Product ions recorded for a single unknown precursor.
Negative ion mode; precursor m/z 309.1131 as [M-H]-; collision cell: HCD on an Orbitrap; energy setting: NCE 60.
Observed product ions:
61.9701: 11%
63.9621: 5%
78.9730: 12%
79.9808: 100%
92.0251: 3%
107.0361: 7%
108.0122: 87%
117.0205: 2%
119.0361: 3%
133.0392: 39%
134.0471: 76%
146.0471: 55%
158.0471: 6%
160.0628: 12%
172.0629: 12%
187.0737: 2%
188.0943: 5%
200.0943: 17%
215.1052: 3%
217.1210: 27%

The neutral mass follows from [M-H]- as 309.1131 + 1.0073 = 310.1204 Da.
24 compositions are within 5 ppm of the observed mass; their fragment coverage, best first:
C12H18N6O2S -2.6 ppm, 100%
C12H15FN6O3 +4.5 ppm, 73%
C10H12F2N10 -3.5 ppm, 68%
C12H15F5N4 -4.2 ppm, 52%
C11H22N2O6S +1.7 ppm, 45%
C12H15FN6O3 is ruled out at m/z 79.9808, a fragment that C12H18N6O2S explains as H2NO2S-.
In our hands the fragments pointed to C12H18N6O2S: -2.6 ppm, RDBE 7.
The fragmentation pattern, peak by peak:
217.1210 C10H13N6-, loss of C2H4O2S
200.0943 C10H10N5-, loss of C2H7NO2S
146.0471 C6H4N5-, loss of C6H13NO2S
134.0471 C5H4N5-, loss of C7H13NO2S; deprotonated adenine
133.0392 C5H3N5-, loss of C7H14NO2S
108.0122 C2H6NO2S-, loss of C10H11N5
79.9808 H2NO2S-, loss of C12H15N5
Observed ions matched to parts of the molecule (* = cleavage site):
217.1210 *NC1CCN(c2ncnc3nc[nH]c23)CC1
200.0943 *C1CCN(c2ncnc3nc[nH]c23)CC1
134.0471 *N(*)c1ncnc2nc[nH]c12
133.0392 *N(*)c1ncnc2nc[nH]c12
The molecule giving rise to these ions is CCS(=O)(=O)NC1CCN(c2ncnc3nc[nH]c23)CC1 (C12H18N6O2S).
